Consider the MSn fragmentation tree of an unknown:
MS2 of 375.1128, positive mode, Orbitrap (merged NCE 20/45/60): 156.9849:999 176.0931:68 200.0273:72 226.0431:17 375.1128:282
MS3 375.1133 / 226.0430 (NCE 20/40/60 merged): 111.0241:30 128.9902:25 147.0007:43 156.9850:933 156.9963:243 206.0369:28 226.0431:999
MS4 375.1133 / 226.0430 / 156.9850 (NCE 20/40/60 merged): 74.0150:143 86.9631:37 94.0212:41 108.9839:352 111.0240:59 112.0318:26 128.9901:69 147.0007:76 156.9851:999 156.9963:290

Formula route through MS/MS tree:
C17H17ClFN6O+, minus C6H7N5 gives C11H10ClFNO+, minus C4H7N gives C7H3ClFO+
Q: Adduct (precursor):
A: [M+H]+
Q: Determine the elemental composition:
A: C17H16ClFN6O
Q: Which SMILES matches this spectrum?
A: Cn1cnc2c(N3CCN(C(=O)c4ccc(Cl)cc4F)CC3)ncnc21
